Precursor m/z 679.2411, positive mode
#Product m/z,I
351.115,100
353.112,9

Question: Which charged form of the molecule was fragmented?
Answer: [2M+Na]+
Question: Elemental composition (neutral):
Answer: C15H21FN2O3S
Question: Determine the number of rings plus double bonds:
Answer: 6
Question: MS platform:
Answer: Bruker timsTOF Pro 2
Question: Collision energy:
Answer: 20 eV
Question: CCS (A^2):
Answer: 257.9
